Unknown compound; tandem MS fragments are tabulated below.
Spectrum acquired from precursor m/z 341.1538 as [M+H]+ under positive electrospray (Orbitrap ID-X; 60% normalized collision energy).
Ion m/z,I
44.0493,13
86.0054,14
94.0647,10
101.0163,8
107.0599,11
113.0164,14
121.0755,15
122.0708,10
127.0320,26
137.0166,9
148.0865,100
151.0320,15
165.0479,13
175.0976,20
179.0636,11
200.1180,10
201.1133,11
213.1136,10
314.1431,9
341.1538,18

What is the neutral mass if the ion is [M+H]+? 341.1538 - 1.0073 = 340.1465 Da.
Mass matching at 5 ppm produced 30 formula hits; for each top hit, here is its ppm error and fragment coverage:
C15H22FN4O2P +0.2 ppm, 96%
C16H22ClFN4O -0.3 ppm, 90%
C17H20N6S -1.4 ppm, 100%
C14H18F2N6O2 +1.7 ppm, 67%
C14H21FN6OS -4.8 ppm, 100%
Tied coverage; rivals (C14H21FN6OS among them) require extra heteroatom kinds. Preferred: C17H20N6S, -1.4 ppm, RDBE 11.
What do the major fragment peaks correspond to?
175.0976 C9H11N4+, loss of C8H10N2S
151.0320 C7H7N2S+, loss of C10H14N4
148.0865 C8H10N3+, loss of C9H11N3S
127.0320 C5H7N2S+, loss of C12H14N4
113.0164 C4H5N2S+, loss of C13H16N4
Candidate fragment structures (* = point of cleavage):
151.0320 *C1CN(c2nccs2)CC1*
148.0865 *c1cc(C)nc2cc(C)nn12
127.0320 *CN(C*)c1nccs1
Record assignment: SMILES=c1csc(N2CC3CN(c4cc(C)nc5cc(C)nn45)CC3C2)n1; formula=C17H20N6S
